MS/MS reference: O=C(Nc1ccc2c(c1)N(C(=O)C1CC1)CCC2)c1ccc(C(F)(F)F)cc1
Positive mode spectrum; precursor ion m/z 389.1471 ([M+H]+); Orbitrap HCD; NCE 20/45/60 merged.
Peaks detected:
69.0332,121 | 122.0596,153 | 132.0804,88 | 150.0910,165 | 173.0206,333 | 293.0892,129
321.1204,356 | 389.1466,999
